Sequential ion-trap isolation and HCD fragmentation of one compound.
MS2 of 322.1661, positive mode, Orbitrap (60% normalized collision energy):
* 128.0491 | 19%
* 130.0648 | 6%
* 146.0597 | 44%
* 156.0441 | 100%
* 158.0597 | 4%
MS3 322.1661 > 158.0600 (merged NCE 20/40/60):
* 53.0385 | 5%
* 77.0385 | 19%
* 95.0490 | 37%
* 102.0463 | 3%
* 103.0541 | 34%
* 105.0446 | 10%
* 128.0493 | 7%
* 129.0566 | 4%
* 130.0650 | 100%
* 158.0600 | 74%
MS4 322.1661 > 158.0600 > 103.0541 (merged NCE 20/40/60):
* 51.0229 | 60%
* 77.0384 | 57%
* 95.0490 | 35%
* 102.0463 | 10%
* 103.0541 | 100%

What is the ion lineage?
C18H20N5O+ -(C8H12N4)-> C10H8NO+ -(C2HNO)-> C8H7+
1. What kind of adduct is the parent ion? [M+H]+
2. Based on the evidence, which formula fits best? C18H19N5O
3. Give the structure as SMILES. Cc1nc(C2CCN(C(=O)c3ccc4ncccc4c3)CC2)n[nH]1
4. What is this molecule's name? 6-[4-(5-METHYL-4H-1,2,4-TRIAZOL-3-YL)PIPERIDINE-1-CARBONYL]QUINOLINE
